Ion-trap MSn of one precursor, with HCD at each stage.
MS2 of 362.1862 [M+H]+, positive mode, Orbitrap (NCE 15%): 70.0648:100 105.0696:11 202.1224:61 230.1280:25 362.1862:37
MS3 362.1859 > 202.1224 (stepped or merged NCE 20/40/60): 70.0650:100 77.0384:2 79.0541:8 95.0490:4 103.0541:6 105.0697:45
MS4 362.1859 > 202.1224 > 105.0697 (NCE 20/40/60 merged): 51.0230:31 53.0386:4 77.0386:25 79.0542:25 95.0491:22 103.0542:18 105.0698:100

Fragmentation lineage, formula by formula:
C22H24N3O2+ -(C9H8N2O)-> C13H16NO+ -(C5H7NO)-> C8H9+
1. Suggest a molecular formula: C22H23N3O2
2. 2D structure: Cc1cccc(-c2noc(C3CCCN3C(=O)C(C)c3ccccc3)n2)c1
3. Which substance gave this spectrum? 1-{2-[3-(3-METHYLPHENYL)-1,2,4-OXADIAZOL-5-YL]PYRROLIDIN-1-YL}-2-PHENYLPROPAN-1-ONE
